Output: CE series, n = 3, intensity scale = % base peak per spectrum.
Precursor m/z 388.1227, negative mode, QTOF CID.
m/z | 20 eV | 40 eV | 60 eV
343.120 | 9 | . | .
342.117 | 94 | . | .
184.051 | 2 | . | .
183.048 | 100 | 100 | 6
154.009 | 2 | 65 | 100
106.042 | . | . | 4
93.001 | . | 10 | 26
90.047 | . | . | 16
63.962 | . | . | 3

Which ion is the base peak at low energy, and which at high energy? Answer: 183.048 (C9H11O2S-) and 154.009 (C7H6O2S-), respectively.
adduct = [M+HCOO]-
fragments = 342.117 C19H20NO3S-; 183.048 C9H11O2S-; 154.009 C7H6O2S-; 93.001 C2H5O2S-; 90.047 C7H6-
formula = C19H21NO3S
smiles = CCS(=O)(=O)c1cccc(CC(=O)NC2CCc3ccccc32)c1
name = N-(2,3-dihydro-1H-inden-1-yl)-2-[3-(ethanesulfonyl)phenyl]acetamide
